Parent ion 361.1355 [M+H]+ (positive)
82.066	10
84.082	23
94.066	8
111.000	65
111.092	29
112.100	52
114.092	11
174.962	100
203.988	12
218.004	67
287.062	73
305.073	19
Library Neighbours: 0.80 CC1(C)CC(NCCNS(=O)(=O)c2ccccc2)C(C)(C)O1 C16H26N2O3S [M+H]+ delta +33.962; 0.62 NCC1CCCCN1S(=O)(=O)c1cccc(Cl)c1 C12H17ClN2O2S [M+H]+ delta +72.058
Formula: C16H25ClN2O3S
Fragments: 287.062 C12H16ClN2O2S+, 218.004 C8H9ClNO2S+, 174.962 C6H4ClO2S+
Smiles: CC1(C)CC(NCCNS(=O)(=O)c2cccc(Cl)c2)C(C)(C)O1
Instrument: Bruker timsTOF Pro 2
Collision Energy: 40 eV
Ccs: 185.9
